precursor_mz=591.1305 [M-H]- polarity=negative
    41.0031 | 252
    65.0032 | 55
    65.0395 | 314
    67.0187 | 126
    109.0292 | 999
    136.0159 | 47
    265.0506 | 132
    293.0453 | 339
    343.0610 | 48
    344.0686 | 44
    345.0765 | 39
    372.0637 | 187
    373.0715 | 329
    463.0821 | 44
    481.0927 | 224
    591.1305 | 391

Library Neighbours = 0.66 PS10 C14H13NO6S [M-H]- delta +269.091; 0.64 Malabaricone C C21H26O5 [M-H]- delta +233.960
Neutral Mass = 592.1369
Formula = C34H24O10
Precursor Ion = C34H23O10-
Fragments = 373.0715 C22H13O6-; 293.0453 C17H9O5-; 109.0292 C6H5O2-
Class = Phenylpropanoids and polyketides / 2-arylbenzofuran flavonoids
Smiles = CC12CC(c3ccc(O)cc3O1)C13OC1(c1ccc(O)cc1O)Oc1cc(-c4cc5ccc(O)cc5o4)cc(O)c1C3C2=O
Name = Mulberrofuran q
Main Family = Moraceae
Instrument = Orbitrap ID-X, MSn scans merged into one pseudo-MS2
Collision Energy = NCE 20/40/45/60 merged
